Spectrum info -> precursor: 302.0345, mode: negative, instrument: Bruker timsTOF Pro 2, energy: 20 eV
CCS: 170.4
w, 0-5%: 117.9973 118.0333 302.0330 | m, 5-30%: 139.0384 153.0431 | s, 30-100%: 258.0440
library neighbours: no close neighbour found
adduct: [M-H]-
neutral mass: 303.0413
candidate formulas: C11H13NO7S (+1.7 ppm), C8H14FNO8S (-2.1 ppm), C12H7ClFN7 (-5.8 ppm), C11H14ClN3O3S (-8.8 ppm); 60 CHNOPSFCl formulas within 10 ppm
formula: C11H13NO7S
smiles: COC(=O)c1cc(S(=O)(=O)N2CC(C(=O)O)C2)oc1C
